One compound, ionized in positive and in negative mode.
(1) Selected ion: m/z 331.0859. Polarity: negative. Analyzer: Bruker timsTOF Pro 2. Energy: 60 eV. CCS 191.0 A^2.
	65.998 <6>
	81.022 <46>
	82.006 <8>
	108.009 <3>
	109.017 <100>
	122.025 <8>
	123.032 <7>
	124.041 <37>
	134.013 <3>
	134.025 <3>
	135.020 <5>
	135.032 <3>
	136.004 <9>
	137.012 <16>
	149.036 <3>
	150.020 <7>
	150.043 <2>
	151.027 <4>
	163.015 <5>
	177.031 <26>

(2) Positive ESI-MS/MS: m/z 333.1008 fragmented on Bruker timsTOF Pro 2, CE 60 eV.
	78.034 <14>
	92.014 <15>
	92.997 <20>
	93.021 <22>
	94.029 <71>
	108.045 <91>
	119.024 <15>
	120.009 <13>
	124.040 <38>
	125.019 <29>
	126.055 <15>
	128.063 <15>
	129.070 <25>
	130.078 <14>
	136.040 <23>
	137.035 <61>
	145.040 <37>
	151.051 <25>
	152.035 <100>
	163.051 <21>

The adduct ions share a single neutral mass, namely 332.0932 from 331.0859 as [M-H]-; 332.0935 from 333.1008 as [M+H]+.
FORMULA: C17H17ClN2O3
FRAGMENTS: from the [M-H]- precursor, 177.031 C8H5N2O3-; 150.020 C7H4NO3-; 136.004 C6H2NO3-; 124.041 C6H6NO2-; 122.025 C6H4NO2-
SMILES: COc1cc(=O)[nH]cc1C(=O)NC1CC(c2cccc(Cl)c2)C1
NAME: 4-methoxy-6-oxo-N-[(1r,3r)-3-(3-chlorophenyl)cyclobutyl]-1,6-dihydropyridine-3-carboxamide
